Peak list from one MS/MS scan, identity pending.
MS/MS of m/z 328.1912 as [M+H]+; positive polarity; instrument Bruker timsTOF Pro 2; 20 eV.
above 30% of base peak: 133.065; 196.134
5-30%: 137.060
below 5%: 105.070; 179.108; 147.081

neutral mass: 327.1834
precursor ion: C20H26NO3+
fragments: 196.134 C11H18NO2+; 137.060 C8H9O2+; 133.065 C9H9O+
formula: C20H25NO3
rdbe: 9
groups: phenol, methoxy, secondary amine, benzene ring
smiles: COc1ccc(CCC(C)NC2CCOc3ccccc32)cc1O
